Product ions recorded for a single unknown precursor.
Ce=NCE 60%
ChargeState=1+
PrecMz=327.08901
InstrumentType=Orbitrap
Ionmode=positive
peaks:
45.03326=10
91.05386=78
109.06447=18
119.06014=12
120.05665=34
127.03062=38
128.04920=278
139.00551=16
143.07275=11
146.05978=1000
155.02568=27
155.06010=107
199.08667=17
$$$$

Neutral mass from [M+H]+: 327.08901 - 1.0073 = 326.0817 Da.
Taking C18H15ClN2O2 from the 38 candidates at 5 ppm (-1.4 ppm error, RDBE 12).
Peak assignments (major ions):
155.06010 C10H7N2+, loss of C8H9ClO2
146.05978 C9H8NO+, loss of C9H8ClNO
128.04920 C9H6N+, loss of C9H10ClNO2
127.03062 C7H8Cl+, loss of C11H8N2O2
91.05386 C7H7+, loss of C11H9ClN2O2
Substructures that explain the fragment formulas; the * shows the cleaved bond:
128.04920 *c1ccc2ccccc2n1
The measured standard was N-[2-(4-chlorophenoxy)ethyl]-2-quinolinecarboxamide (C18H15ClN2O2), SMILES c1ccc2nc(C(=O)NCCOc3ccc(Cl)cc3)ccc2c1.
